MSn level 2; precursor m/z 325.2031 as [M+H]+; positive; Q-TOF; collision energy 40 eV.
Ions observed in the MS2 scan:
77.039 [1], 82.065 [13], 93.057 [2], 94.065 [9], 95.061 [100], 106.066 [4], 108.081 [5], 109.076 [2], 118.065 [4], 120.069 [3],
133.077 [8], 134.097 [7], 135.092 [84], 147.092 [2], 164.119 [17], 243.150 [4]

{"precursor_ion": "C19H25N4O+", "formula": "C19H24N4O", "groups": "amide, tertiary amine, benzene ring, pyrrolidine, pyrazole", "smiles": "Cn1cc(C2CCCN2CC(=O)N2CCCc3ccccc32)cn1"}
